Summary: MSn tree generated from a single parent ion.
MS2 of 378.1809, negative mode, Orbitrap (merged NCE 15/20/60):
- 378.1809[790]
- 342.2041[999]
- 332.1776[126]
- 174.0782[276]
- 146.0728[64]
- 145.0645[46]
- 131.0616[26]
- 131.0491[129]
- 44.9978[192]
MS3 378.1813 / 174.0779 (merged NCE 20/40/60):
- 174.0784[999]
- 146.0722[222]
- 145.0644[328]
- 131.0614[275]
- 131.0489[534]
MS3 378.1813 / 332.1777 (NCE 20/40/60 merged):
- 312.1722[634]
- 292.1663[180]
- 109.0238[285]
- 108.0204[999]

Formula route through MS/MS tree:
C17H25ClN7O-, minus C9H17ClN2O gives C8H8N5-
ADDUCT: [M+Cl]-
FORMULA: C17H25N7O
SMILES: c1ccc(-n2nnnc2C)cc1NC(=O)NCCN1CCC(C)CC1
